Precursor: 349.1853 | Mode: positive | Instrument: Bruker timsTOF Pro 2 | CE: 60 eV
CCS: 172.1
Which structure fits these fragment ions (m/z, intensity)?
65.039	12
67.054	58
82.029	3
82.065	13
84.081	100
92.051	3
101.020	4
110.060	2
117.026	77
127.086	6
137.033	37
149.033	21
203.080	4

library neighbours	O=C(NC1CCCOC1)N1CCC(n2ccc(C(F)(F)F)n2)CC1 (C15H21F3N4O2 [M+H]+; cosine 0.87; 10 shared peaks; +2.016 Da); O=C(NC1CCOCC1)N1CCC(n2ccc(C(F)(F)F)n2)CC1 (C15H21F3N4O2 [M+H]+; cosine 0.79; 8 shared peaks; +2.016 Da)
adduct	[M+H]+
neutral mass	348.1773
candidate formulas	C11H25N8O3P (-2.0 ppm), C15H23F3N4O2 (+2.0 ppm), C13H28N6OS2 (+4.1 ppm), C10H24ClF3N8 (+4.5 ppm), C10H26F2N6O3S (+7.2 ppm); 44 CHNOPSFCl formulas within 10 ppm
formula	C15H23F3N4O2
smiles	C1CC(n2ccc(C(F)(F)F)n2)CCN1C(=O)NC(CC)COC
name	N-(1-methoxybutan-2-yl)-4-[3-(trifluoromethyl)-1H-pyrazol-1-yl]piperidine-1-carboxamide
